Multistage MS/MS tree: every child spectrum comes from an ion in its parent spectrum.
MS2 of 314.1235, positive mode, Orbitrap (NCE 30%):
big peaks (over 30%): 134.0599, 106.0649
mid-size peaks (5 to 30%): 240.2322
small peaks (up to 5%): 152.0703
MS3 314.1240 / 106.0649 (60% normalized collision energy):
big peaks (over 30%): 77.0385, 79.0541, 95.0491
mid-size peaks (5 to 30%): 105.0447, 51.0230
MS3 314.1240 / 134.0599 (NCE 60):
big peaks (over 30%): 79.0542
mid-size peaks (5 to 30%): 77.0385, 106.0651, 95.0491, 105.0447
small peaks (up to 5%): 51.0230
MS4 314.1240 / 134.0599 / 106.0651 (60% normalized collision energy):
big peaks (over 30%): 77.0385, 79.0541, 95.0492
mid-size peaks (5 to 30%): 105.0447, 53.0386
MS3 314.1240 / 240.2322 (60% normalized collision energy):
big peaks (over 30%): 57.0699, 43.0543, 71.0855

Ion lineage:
C14H20NO7+, minus C7H12O7 gives C7H8N+
C14H20NO7+, minus C6H12O6 gives C8H8NO+, minus CO gives C7H8N+
Q: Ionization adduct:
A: [M+H]+
Q: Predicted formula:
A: C14H19NO7
Q: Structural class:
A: Lipids and lipid-like molecules > Fatty Acyls > Fatty acyl glycosides
Q: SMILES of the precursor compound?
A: NC(=O)C(OC1OC(CO)C(O)C(O)C1O)c1ccccc1
